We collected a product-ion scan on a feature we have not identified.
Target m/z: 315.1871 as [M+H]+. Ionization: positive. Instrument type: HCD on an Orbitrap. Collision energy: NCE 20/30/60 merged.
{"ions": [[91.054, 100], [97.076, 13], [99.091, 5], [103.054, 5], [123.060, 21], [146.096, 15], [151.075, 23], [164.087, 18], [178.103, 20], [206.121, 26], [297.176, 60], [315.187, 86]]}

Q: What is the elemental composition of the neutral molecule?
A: C19H23FN2O
Q: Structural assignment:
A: OC(CN1CCN(Cc2ccccc2)CC1)c1ccc(F)cc1
